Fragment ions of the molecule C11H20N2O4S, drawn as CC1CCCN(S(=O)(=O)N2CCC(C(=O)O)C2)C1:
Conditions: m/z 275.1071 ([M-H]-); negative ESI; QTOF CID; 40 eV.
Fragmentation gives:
# m/z (Th)	norm. int.
64.970	11
78.973	8
91.981	50
133.020	9
134.027	11
162.059	31
177.070	86
231.118	100
